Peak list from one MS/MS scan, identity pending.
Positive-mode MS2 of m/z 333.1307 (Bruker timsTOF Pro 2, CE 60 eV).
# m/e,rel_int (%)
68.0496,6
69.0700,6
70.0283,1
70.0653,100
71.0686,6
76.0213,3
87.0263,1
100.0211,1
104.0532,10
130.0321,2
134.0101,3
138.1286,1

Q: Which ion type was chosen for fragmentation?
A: [M+H]+
Q: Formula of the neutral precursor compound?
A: C14H24N2O3S2
Q: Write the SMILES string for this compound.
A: O=C(C1CCCN1S(=O)(=O)C1CCCC1)N1CCSCC1
Q: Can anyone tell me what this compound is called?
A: 4-[1-(cyclopentanesulfonyl)pyrrolidine-2-carbonyl]thiomorpholine
